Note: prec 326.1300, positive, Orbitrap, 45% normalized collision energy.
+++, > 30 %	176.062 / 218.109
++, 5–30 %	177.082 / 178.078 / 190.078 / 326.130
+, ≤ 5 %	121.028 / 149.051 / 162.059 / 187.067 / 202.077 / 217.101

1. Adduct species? [M+H]+
2. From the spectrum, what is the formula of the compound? C18H16FN3O2
3. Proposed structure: c1(F)ccc2ncnc(N(C)CC3COc4ccccc4O3)c2c1
